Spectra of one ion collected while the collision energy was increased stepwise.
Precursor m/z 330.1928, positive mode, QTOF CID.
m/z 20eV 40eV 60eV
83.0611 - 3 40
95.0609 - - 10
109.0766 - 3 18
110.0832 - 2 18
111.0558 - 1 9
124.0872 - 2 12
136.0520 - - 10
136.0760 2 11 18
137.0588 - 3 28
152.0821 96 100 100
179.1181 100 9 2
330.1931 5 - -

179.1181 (C10H15N2O+) is most intense at low collision energy but is overtaken by 152.0821 (C7H10N3O+) at high collision energy.
Adduct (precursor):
[M+H]+
Top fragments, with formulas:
179.1181 C10H15N2O+; 152.0821 C7H10N3O+; 136.0760 C8H10NO+; 136.0520 C6H6N3O+; 124.0872 C6H10N3+; 110.0832 C6H10N2+; 109.0766 C6H9N2+; 83.0611 C4H7N2+
Molecular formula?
C17H23N5O2
Give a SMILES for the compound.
Cc1nn(C)c(C)c1NC(=O)N1CCN(c2cccc(O)c2)CC1
